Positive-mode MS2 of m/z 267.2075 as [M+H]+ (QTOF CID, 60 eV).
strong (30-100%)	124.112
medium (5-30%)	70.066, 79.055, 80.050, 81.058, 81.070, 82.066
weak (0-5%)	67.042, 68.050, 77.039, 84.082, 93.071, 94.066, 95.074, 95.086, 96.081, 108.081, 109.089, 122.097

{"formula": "C15H26N2O2", "smiles": "O=C(NCC1CCCC1O)C(C1CC1)N1CCCC1"}
